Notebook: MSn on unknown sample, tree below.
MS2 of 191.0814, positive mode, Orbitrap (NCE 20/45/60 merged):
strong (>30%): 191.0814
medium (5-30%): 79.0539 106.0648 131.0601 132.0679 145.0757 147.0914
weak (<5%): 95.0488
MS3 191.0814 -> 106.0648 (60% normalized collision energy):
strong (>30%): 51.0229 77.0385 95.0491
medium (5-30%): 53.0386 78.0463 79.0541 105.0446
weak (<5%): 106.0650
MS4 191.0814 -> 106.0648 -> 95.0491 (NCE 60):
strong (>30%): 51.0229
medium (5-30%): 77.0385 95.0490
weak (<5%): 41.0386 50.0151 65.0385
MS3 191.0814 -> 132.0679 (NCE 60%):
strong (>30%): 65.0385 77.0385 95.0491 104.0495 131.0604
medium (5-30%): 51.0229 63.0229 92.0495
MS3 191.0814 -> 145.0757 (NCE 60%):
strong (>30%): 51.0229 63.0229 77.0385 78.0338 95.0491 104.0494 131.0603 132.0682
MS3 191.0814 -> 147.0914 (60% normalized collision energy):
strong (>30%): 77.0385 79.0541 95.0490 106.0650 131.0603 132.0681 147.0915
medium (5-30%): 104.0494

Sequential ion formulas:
C10H11N2O2+ -(C2H3O2)-> C8H8N2+
C10H11N2O2+ -(CH2O2)-> C9H9N2+
C10H11N2O2+ -(CO2)-> C9H11N2+
Q: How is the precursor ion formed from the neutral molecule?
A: [M+H]+
Q: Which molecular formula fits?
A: C10H10N2O2
Q: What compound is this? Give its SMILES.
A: Cc1nc2cc(C(=O)O)ccc2n1C
